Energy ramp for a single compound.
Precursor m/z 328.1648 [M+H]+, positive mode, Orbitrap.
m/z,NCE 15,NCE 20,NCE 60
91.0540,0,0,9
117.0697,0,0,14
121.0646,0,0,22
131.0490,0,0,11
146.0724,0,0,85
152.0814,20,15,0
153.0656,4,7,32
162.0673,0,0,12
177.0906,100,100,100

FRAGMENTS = 177.0906 C11H13O2+; 152.0814 C7H10N3O+; 131.0490 C9H7O+; 121.0646 C8H9O+; 117.0697 C9H9+
FORMULA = C18H21N3O3
SMILES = COc1cc2c(cc1OC)C(NC(=O)c1n[nH]c3c1CCC3)CC2
